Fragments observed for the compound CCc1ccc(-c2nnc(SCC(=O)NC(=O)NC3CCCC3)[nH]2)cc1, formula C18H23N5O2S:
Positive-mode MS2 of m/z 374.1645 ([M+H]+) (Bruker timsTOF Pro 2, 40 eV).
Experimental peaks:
Mass: 101.035 131.074 131.086 132.081 133.065 159.092 164.053 187.087 189.048 204.059 218.075 220.072 246.070 289.075
I: 7 6 3 14 5 18 2 4 9 4 100 6 19 5
annotation: [C3H5N2O2+] - - - - - - - [C10H9N2S+] [C10H10N3S+] [C11H12N3S+] - [C12H12N3OS+] [C13H13N4O2S+]
Collision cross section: 197.9
